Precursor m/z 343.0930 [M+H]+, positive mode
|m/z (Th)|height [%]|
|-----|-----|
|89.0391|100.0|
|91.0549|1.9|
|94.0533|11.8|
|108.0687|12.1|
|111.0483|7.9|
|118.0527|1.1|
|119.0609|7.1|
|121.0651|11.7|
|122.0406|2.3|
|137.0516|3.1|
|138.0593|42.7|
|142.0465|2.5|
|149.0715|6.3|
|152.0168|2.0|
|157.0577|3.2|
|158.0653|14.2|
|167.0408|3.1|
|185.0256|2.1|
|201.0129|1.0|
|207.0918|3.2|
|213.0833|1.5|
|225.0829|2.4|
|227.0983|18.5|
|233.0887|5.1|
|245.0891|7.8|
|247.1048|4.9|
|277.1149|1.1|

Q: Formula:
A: C15H16F2N2O3S
Q: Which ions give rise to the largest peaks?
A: 121.0651 C8H9O+; 119.0609 C7H7N2+; 89.0391 C7H5+
Q: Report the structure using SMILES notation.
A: c1cc(COC)ccc1S(=O)(=O)Nc1cccc(C(C)(F)F)n1
Q: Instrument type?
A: Bruker timsTOF Pro 2
Q: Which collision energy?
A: 40 eV
Q: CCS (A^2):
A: 176.9
